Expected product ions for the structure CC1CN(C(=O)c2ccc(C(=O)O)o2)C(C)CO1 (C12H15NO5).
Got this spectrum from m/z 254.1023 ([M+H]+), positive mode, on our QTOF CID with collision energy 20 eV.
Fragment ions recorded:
#m/z (Th);abundance;ion
86.0599;51;C4H8NO+
98.0966;188;C6H12N+
139.0029;999;C6H3O4+
196.0613;686;C9H10NO4+
197.0505;274;
236.0915;45;C12H14NO4+
254.1026;521;C12H16NO5+
